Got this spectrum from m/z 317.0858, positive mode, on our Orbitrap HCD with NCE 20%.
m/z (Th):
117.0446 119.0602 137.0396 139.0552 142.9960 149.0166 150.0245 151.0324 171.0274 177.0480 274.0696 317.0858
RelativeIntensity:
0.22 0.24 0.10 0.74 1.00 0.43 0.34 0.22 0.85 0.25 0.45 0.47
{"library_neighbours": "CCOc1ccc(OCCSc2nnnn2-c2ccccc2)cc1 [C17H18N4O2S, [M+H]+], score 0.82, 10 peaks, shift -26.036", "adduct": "[M+H]+", "neutral_mass": "316.0794", "formula": "C15H13FN4OS", "fragments": "171.0274 C8H8FOS+; 139.0552 C8H8FO+; 137.0396 C8H6FO+", "smiles": "c1ccccc1-n1nnnc1SCCOc1ccccc1F"}
